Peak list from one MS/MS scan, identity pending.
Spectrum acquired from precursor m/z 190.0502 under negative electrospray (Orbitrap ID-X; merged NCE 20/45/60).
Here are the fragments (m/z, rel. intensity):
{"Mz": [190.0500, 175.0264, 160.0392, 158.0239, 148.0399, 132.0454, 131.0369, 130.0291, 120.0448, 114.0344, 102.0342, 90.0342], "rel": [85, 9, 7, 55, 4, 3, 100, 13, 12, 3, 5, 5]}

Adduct [M-H]- -> M = 190.0502 + 1.0073 = 191.0575 Da
With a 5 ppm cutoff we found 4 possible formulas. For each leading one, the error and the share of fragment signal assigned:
C5H10ClN5O +0.5 ppm, 3%
C8H11F2NS -2.9 ppm, 6%
C10H9NO3 -4.0 ppm, 98%
C10H9NO3 explains m/z 131.0369 as C8H5NO-, a fragment for which C8H11F2NS has no subformula.
Consensus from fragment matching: C10H9NO3 (-4.0 ppm error, RDBE 7).
Main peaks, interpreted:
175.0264 C9H5NO3-, loss of a methyl radical (CH3)
160.0392 C9H6NO2-, loss of formaldehyde (CH2O)
158.0239 C9H4NO2-, loss of methanol (CH4O)
131.0369 C8H5NO-, loss of C2H3O2
130.0291 C8H4NO-, loss of C2H4O2
Biosynthetic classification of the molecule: Alkaloids; Tryptophan alkaloids; Simple indole alkaloids
The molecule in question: Methyl 5-hydroxy-1H-indole-3-carboxylate (C10H9NO3), SMILES COC(=O)c1c[nH]c2ccc(O)cc12.
